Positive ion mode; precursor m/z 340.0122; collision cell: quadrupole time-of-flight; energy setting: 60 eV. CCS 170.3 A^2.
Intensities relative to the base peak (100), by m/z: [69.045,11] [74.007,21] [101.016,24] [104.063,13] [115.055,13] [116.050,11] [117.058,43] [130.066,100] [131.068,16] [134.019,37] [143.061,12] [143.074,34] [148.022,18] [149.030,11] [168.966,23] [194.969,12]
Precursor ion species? [M+H]+. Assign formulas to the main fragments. 194.969 C8H6BrN+; 168.966 C7H6Br+; 143.074 C10H9N+; 130.066 C9H8N+; 115.055 C9H7+; 104.063 C8H8+; 101.016 C3H5N2S+. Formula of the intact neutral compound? C13H14BrN3OS. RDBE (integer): 8. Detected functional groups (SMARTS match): aniline nitrogen; benzene ring; morpholine; aryl bromide. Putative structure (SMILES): Cc1nsc(N2CCOC(c3cccc(Br)c3)C2)n1.
